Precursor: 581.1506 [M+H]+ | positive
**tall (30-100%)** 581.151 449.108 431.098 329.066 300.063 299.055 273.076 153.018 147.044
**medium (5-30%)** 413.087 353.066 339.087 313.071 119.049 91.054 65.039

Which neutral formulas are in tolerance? C22H30ClF5N2O6S (0.0 ppm), C18H27Cl2F5N10S (-0.8 ppm), C26H28O15 (+0.9 ppm), C15H30ClFN10O7S2 (+3.5 ppm), C19H24F3N8O8P (+4.6 ppm); 431 CHNOPSFCl formulas within 5 ppm. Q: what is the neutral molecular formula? C26H28O15. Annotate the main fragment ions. 329.066 C17H13O7+; 299.055 C16H11O6+; 273.076 C15H13O5+. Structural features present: phenol, alcohol, glycoside, benzene ring. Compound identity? 2''-O-beta-D-Xylopyranosylorientin. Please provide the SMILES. O=c1cc(-c2ccc(O)c(O)c2)oc2c(C3OC(CO)C(O)C(O)C3OC3OCC(O)C(O)C3O)c(O)cc(O)c12. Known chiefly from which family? Ranunculaceae. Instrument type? Orbitrap ID-X, MSn scans merged into one pseudo-MS2. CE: merged NCE 20/30/40/60.
